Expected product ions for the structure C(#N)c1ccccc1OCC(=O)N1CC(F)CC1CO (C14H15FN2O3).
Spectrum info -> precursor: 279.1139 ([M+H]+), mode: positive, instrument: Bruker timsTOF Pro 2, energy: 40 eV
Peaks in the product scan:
"77.039","0.18" "C6H5+"; "80.050","0.13" "C5H6N+"; "82.065","0.25" "C5H8N+"; "86.040","0.09" "C4H5FN+"; "94.065","0.13" "C6H8N+"; "100.056","0.10" "C5H7FN+"; "101.064","0.26" "C5H8FN+"; "102.034","0.58" "C7H4N+"; "102.072","0.53" "C5H9FN+"; "104.050","0.49" "C7H6N+"; "105.033","0.07" "C7H5O+"; "114.072","0.44" "C6H9FN+"; "115.079","0.11" "C6H10FN+"; "120.045","0.12" "C4H7FNO2+"; "120.082","0.05" "C5H11FNO+"; "130.041","0.15"; "130.067","0.19" "C6H9FNO+"; "132.045","1.00" "C8H6NO+"; "132.082","0.06" "C6H11FNO+"; "143.075","0.44" "C7H10FNO+".
Ion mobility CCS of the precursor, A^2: 157.1
